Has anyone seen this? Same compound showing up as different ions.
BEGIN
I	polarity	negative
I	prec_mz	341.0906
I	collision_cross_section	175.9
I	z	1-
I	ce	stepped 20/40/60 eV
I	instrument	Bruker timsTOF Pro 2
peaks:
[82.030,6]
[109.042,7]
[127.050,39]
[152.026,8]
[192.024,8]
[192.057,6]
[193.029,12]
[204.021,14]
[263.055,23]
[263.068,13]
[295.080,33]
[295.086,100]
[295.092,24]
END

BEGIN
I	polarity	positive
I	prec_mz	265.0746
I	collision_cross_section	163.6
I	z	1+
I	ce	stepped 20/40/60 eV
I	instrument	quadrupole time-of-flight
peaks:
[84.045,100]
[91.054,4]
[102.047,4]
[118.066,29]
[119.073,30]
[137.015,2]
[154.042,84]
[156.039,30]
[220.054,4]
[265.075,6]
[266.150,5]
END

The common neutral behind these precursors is 296.0924 from 341.0906 as [M+HCOO]-, 296.0935 from 265.0746 as [M+H-CH3OH]+.
1. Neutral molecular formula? C14H17ClN2O3
2. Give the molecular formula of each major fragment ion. from the [M+HCOO]- precursor, 295.086 C14H16ClN2O3-, 263.055 C13H12ClN2O2-, 204.021 C11H7ClNO-, 152.026 C8H7ClN-, 127.050 C5H7N2O2-
3. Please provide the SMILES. COC(CNC(=O)C1CCC(=O)N1)c1cccc(Cl)c1
